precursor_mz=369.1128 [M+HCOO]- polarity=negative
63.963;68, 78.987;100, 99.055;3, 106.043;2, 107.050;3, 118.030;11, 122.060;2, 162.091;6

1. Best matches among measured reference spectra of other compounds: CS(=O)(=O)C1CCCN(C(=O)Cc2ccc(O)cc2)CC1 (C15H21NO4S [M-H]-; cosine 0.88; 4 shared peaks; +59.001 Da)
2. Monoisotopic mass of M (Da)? 324.1144
3. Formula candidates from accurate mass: C15H20N2O4S (+0.7 ppm), C13H19F3N2O2S (+8.2 ppm), C11H16N8O2S (+9.0 ppm), C15H21ClN4S (-9.1 ppm); 61 CHNOPSFCl formulas within 10 ppm
4. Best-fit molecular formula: C15H20N2O4S
5. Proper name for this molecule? 3-(1,1-dioxo-1lambda6-thiolan-3-yl)-1-{[2-(prop-2-en-1-yloxy)phenyl]methyl}urea
6. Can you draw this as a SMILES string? C=CCOc1ccccc1CNC(=O)NC1CCS(=O)(=O)C1
7. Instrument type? Bruker timsTOF Pro 2
8. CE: 60 eV
9. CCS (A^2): 187.7
